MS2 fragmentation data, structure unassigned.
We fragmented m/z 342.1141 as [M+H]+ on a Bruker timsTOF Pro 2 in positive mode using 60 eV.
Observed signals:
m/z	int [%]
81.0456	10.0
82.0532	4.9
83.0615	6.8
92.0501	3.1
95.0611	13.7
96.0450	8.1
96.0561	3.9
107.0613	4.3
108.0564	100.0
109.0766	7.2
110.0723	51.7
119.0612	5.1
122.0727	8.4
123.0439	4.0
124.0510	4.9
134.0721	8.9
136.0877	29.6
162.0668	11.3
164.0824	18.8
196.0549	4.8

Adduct [M+H]+ -> M = 342.1141 - 1.0073 = 341.1068 Da
10 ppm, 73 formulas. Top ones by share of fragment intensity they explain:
C16H21Cl2N3O +1.9 ppm, 100%
C9H14F3N7O4 +2.6 ppm, 100%
C15H15N7OS +2.8 ppm, 100%
C11H15N7O6 -4.6 ppm, 100%
C15H15N7OS and C11H15N7O6 tie on the fragments. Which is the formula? C15H15N7OS (+2.8 ppm, RDBE 12).
Product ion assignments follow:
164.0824 C8H10N3O+, loss of C7H6N4S
162.0668 C8H8N3O+, loss of C7H8N4S
136.0877 C7H10N3+, loss of C8H6N4OS
110.0723 C5H8N3+, loss of C10H8N4OS
108.0564 C5H6N3+, loss of C10H10N4OS
95.0611 C5H7N2+, loss of C10H9N5OS
81.0456 C4H5N2+, loss of C11H11N5OS
We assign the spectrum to 1-(1-methyl-1H-pyrazol-4-yl)-3-[(1-phenyl-1H-1,2,3,4-tetrazol-5-yl)sulfanyl]pyrrolidin-2-one, formula C15H15N7OS, SMILES Cn1cc(N2CCC(Sc3nnnn3-c3ccccc3)C2=O)cn1.
Positional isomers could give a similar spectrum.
